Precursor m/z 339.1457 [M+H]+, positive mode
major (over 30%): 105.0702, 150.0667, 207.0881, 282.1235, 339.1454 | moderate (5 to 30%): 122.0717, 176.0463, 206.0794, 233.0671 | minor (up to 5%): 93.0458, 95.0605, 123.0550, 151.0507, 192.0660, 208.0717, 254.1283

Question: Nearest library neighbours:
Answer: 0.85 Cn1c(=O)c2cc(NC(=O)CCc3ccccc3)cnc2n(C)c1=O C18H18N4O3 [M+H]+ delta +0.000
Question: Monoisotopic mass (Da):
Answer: 338.1379
Question: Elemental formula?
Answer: C18H18N4O3
Question: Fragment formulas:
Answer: 207.0881 C9H11N4O2+, 150.0667 C7H8N3O+, 105.0702 C8H9+
Question: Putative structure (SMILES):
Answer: CC(C(=O)Nc1cnc2c(c1)c(=O)n(C)c(=O)n2C)c1ccccc1
Question: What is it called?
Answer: N-{1,3-dimethyl-2,4-dioxo-1H,2H,3H,4H-pyrido[2,3-d]pyrimidin-6-yl}-2-phenylpropanamide
Question: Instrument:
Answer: Bruker timsTOF Pro 2
Question: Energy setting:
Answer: 40 eV
Question: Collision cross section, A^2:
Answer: 185.4
